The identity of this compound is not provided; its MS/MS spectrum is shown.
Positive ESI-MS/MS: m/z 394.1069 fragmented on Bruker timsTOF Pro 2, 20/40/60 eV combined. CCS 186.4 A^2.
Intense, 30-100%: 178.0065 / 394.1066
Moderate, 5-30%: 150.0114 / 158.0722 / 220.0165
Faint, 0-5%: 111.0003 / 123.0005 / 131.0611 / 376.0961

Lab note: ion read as [M+H]+, so M = 394.1069 - 1.0073 = 393.0996 Da.
152 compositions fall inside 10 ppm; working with C20H16ClN5O2 (+0.9 ppm; RDBE 15).
Fragment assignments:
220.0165 C11H7ClNO2+, loss of C9H10N4
178.0065 C9H5ClNO+, loss of C11H12N4O
150.0114 C8H5ClN+, loss of C12H12N4O2
111.0003 C6H4Cl+, loss of C14H13N5O2
The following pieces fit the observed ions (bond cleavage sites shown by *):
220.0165 *C(=O)c1c(-c2ccccc2Cl)noc1C
178.0065 *c1onc(-c2ccccc2Cl)c1*
111.0003 *c1ccccc1Cl
The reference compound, Cc1onc(-c2ccccc2Cl)c1C(=O)NCc1ncnn1-c1ccccc1, has the formula C20H16ClN5O2.
